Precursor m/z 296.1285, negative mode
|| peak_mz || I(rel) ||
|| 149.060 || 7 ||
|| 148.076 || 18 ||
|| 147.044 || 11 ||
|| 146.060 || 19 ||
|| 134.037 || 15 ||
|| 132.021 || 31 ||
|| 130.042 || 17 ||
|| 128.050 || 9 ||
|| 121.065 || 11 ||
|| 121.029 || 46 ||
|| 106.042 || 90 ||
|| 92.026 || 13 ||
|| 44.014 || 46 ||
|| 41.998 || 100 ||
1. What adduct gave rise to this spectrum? [M-H]-
2. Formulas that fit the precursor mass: C10H23N3O5S (-0.2 ppm), C13H20ClN5O (+0.5 ppm), C18H19NO3 (-2.4 ppm), C12H24ClNO5 (+5.0 ppm); 14 CHNOPSFCl formulas within 5 ppm
3. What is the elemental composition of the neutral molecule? C18H19NO3
4. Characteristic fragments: 41.998 = cyanate
5. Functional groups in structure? amide; alcohol; methoxy; benzene ring
6. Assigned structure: C1c2ccccc2C(NC(=O)Cc2cccc(OC)c2)C1O
7. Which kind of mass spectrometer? Orbitrap ID-X
8. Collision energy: 60% (normalized)
